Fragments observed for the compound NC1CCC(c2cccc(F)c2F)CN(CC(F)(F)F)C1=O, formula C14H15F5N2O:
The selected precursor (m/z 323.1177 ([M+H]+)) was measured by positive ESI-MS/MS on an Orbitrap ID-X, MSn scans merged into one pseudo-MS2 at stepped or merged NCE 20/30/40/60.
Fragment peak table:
127.035/260(C7H5F2+) 133.045/181(C9H6F+) 153.039/98(C8H5F2N+) 153.051/408(C9H7F2+) 168.062/231(C9H8F2N+)
196.093/999(C11H12F2N+) 278.097/744(C13H13F5N+) 323.118/391(C14H16F5N2O+)
